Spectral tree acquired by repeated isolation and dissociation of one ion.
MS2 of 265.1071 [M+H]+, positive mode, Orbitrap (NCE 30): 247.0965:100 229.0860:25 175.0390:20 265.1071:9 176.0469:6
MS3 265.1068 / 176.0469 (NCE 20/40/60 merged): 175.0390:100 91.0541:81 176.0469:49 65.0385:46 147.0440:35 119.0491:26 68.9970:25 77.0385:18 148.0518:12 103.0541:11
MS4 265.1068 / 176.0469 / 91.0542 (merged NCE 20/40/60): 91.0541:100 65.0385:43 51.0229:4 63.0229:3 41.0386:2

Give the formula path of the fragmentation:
C14H17O5+, minus C4H9O2 gives C10H8O3+
Formula: C14H16O5
Smiles: CC(C)(O)C(O)Cc1cc2ccc(=O)oc2cc1O
Name: (+)-Peusedanol
Main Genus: Peucedanum
